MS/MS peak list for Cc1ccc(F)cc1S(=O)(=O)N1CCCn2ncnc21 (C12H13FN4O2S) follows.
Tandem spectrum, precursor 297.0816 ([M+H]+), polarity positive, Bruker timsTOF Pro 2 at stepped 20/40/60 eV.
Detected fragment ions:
297.0821: 92 C12H14FN4O2S+, 124.0743: 66, 123.0670: 100 C5H7N4+, 109.0511: 11 C4H5N4+, 97.0635: 9, 96.0559: 9 C4H6N3+, 84.0556: 5 C3H6N3+, 82.0400: 7 C3H4N3+, 70.0401: 7 C2H4N3+
